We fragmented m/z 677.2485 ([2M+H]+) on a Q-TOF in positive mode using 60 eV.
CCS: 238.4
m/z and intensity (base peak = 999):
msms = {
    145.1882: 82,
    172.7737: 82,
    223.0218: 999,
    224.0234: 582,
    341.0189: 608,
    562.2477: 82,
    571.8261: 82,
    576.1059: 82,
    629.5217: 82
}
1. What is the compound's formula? C18H18N4OS
2. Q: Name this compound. 2-{1-[(thiophen-2-yl)methyl]-1H-1,2,3-triazole-4-carbonyl}-2,3,4,5-tetrahydro-1H-2-benzazepine
3. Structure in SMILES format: O=C(c1cn(Cc2cccs2)nn1)N1CCCc2ccccc2C1
